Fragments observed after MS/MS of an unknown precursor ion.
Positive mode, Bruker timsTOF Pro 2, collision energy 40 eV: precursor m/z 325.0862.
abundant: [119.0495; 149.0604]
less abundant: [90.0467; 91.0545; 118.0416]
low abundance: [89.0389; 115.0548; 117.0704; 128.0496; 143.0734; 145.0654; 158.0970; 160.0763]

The [M+H]+ assignment implies a neutral mass of 325.0862 - 1.0073 = 324.0789 Da.
Mass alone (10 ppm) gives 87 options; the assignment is C14H16N2O5S, error +2.9 ppm, RDBE 8.
Product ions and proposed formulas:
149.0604 C9H9O2+, loss of C5H8N2O3S
119.0495 C8H7O+, loss of C6H10N2O4S
118.0416 C8H6O+, loss of C6H11N2O4S
115.0548 C9H7+, loss of C5H10N2O5S
91.0545 C7H7+, loss of C7H10N2O5S; benzyl/tropylium
90.0467 C7H6+, loss of C7H11N2O5S
89.0389 C7H5+, loss of C7H12N2O5S
Which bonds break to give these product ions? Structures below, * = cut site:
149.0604 *Cc1cccc(C(=O)OC)c1
119.0495 *Cc1cccc(C(*)=O)c1
118.0416 *Cc1cccc(C(*)=O)c1
91.0545 *Cc1cccc(*)c1
Solution: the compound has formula C14H16N2O5S and SMILES c1c(CS(=O)(=O)Nc2onc(C)c2C)cccc1C(=O)OC.
